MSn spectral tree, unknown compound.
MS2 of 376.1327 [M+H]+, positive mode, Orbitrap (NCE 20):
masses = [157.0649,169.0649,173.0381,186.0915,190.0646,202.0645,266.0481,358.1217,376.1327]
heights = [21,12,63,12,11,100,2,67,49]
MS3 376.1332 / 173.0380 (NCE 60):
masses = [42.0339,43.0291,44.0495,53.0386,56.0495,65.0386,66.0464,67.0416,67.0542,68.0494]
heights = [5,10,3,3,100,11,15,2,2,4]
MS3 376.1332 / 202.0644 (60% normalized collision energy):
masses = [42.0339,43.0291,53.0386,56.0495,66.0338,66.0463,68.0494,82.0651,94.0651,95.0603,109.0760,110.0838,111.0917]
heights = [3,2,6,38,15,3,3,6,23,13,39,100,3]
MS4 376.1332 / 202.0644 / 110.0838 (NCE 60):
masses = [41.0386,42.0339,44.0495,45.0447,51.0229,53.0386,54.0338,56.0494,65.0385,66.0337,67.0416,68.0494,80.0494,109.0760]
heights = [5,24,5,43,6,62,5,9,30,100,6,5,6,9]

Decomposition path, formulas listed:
C18H22N3O4S+, minus C12H13NO2 gives C6H9N2O2S+
C18H22N3O4S+, minus C11H10O2 gives C7H12N3O2S+, minus CH2NO2S gives C6H10N2+
Question: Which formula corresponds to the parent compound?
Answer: C18H21N3O4S
Question: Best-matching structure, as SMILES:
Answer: Cc1nn(C)c(C)c1S(=O)(=O)N1CCC2(CC1)OC(=O)c1ccccc12
